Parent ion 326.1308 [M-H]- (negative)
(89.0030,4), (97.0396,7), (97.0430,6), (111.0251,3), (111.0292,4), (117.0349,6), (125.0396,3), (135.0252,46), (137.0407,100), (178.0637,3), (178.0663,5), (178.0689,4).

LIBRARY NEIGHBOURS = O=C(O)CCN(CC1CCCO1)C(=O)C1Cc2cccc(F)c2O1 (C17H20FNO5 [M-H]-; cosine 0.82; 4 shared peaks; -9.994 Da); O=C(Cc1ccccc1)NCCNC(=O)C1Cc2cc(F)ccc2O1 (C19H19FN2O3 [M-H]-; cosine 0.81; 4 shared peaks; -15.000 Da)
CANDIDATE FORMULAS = C11H26N3O4PS (-0.3 ppm), C18H18FN3O2 (-0.7 ppm), C14H24ClF2NO3 (-9.8 ppm); 41 CHNOPSFCl formulas within 10 ppm
FORMULA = C18H18FN3O2
PRECURSOR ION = C18H17FN3O2-
FRAGMENTS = 137.0407 C8H6FO-; 135.0252 C8H4FO-; 97.0396 C4H5N2O-
SMILES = C#CCCC1(CCC(=O)NC(C)c2cc3cc(F)ccc3o2)N=N1
INSTRUMENT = Bruker timsTOF Pro 2
COLLISION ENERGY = 60 eV
CCS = 180.1
